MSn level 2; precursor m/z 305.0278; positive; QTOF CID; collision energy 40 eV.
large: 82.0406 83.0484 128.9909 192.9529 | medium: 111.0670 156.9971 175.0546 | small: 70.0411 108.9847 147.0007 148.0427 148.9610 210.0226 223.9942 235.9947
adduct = [M+H]+
candidate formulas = C13H3F3N4O2 (-0.9 ppm), C10H10ClFN4O2S (+2.7 ppm), C9H5N8O3P (-5.6 ppm); 72 CHNOPSFCl formulas within 10 ppm
formula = C10H10ClFN4O2S
fragments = 235.9947 C8H8ClFNO2S+, 192.9529 C6H3ClFO2S+, 128.9909 C6H3ClF+, 111.0670 C4H7N4+
smiles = CN(Cc1nnc[nH]1)S(=O)(=O)c1cc(F)cc(Cl)c1
